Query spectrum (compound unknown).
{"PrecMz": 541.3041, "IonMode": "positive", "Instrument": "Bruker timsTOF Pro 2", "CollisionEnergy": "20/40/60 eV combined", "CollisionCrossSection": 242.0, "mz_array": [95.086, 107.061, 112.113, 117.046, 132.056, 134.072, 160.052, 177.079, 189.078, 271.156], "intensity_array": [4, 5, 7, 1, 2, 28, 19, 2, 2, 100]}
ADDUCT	[2M+H]+
FORMULA	C15H18N4O
SMILES	CC1CC1C1CC1NC(=O)Nc1cnn2ccccc12
